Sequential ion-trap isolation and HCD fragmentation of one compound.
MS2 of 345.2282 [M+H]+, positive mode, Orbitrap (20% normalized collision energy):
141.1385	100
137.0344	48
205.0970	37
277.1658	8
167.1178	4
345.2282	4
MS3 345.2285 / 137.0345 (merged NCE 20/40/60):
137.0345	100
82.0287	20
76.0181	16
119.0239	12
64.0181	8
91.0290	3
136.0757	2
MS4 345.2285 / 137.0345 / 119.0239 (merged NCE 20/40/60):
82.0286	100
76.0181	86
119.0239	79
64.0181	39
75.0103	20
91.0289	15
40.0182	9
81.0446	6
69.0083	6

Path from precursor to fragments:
C19H29N4O2+, minus C13H24N2 gives C6H5N2O2+, minus H2O gives C6H3N2O+
{"formula": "C19H28N4O2", "smiles": "O=C(Nc1ccc(OC2CCCC2)nc1)N1CCC(N2CCCC2)C1"}
